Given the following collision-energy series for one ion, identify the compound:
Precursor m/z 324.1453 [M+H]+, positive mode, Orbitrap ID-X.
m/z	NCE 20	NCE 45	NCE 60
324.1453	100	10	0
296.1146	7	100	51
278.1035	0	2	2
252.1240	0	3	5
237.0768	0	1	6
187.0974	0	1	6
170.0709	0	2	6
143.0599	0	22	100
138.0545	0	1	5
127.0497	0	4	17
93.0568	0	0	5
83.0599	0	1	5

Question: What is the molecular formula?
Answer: C17H17N5O2
Question: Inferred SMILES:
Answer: CCOC(=O)c1cnn(-c2cc(Nc3ccccc3)ncn2)c1C
